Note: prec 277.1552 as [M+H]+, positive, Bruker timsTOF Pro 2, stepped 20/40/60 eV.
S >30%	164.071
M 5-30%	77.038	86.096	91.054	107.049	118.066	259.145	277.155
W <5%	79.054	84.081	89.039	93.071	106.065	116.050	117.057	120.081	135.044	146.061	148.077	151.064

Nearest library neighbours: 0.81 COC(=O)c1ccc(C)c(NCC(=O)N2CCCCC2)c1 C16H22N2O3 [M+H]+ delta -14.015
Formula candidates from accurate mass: C15H20N2O3 (+1.9 ppm), C12H21FN2O4 (-2.2 ppm), C10H20F4N2O2 (+6.6 ppm), C15H20F4 (-7.9 ppm); 13 CHNOPSFCl formulas within 10 ppm
Neutral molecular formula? C15H20N2O3
Which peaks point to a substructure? 77.038 = phenyl
Name: 3-acetamido-N-[1-(3-methoxyphenyl)cyclopropyl]propanamide
Annotated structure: COc1cccc(C2(NC(=O)CCNC(C)=O)CC2)c1
